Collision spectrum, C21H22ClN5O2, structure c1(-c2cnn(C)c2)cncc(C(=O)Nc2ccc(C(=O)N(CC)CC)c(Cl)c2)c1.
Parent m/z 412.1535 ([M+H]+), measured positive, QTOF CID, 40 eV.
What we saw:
{72.0445, 3.1} C3H6NO+
{100.0754, 2.5} C5H10NO+
{154.9900, 15.2}
{158.0720, 24.9} C9H8N3+
{186.0668, 100.0} C10H8N3O+
{339.0640, 28.1} C17H12ClN4O2+
Ion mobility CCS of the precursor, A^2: 198.3
